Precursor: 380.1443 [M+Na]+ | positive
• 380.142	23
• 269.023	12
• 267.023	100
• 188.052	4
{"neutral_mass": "357.1545", "formula": "C16H27N3O2S2", "fragments": "267.023 C9H12N2NaO2S2+", "smiles": "Cc1csc(C2(NS(=O)(=O)N(C)C3CCCCC3)CCCC2)n1", "instrument": "Bruker timsTOF Pro 2", "collision_energy": "20 eV", "ccs": "188.1"}
